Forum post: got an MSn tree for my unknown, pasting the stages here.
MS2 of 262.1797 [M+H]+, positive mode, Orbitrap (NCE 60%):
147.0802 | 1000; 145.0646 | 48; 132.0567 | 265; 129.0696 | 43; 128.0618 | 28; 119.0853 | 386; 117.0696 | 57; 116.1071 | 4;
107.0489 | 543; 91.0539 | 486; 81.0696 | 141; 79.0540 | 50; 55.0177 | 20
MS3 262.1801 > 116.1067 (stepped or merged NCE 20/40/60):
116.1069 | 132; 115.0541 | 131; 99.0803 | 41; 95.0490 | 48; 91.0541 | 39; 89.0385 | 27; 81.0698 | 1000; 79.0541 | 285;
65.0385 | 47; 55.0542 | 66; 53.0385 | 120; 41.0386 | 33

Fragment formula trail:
C16H24NO2+ -(C10H10O)-> C6H14NO+
Q: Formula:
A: C16H23NO2
Q: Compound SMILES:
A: Oc1ccc2c(c1)C(NC1CCC(O)CC1)CCC2
